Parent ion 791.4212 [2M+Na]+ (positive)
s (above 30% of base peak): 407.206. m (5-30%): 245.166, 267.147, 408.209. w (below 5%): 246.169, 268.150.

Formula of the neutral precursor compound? C21H28N4O3. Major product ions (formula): 407.206 C21H28N4NaO3+, 267.147 C15H20N2NaO+, 245.166 C15H21N2O+. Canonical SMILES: CN(C)C(=O)c1cccc(CN2CCCCC2c2nnc(C3CCCO3)o2)c1. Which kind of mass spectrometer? Bruker timsTOF Pro 2. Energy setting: 20/40/60 eV combined. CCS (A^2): 278.5.
